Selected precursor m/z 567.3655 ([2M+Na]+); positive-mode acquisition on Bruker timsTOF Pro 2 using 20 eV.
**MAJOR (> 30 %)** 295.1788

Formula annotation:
C17H24N2O
